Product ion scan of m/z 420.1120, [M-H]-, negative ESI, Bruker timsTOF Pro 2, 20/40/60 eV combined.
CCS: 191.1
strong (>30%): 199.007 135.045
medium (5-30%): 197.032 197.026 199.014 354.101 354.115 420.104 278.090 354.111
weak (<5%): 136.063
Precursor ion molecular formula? C20H22NO7S-. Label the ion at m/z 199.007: C8H7O4S-. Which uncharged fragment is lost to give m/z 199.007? C12H15NO3. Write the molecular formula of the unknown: C20H23NO7S. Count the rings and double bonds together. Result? 10. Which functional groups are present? amide, methoxy, benzene ring. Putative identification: 3-(2,3-dihydro-1,4-benzodioxine-6-sulfonyl)-N-[(2,5-dimethoxyphenyl)methyl]propanamide. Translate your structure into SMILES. COc1ccc(OC)c(CNC(=O)CCS(=O)(=O)c2ccc3c(c2)OCCO3)c1.
